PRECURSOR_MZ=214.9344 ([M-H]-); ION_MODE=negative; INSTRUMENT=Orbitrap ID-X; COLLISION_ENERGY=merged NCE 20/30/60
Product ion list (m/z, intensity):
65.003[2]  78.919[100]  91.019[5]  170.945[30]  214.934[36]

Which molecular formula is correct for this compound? C7H5BrO3. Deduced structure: O=C(O)c1ccc(Br)c(O)c1. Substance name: 4-Bromo-3-hydroxybenzoic acid.
